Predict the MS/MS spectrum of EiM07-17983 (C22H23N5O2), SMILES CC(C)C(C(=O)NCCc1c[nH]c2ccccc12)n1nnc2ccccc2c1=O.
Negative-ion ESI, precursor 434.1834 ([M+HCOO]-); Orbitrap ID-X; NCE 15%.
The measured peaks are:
Peak m/z     Height %     ion
44.998       82
115.087      4
141.066      12
185.071      5
217.097      3
232.076      5
360.170      21
388.176      100          C22H22N5O2-
